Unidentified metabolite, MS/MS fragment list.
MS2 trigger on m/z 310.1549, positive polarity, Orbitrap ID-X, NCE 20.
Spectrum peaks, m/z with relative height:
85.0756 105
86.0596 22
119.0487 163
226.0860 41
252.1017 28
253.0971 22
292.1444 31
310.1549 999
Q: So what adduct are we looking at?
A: [M+H]+
Q: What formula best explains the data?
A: C18H19N3O2
Q: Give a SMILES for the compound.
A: Cc1ccc(-c2cc(N3CCN(C)CC3)c(C#N)c(=O)o2)cc1
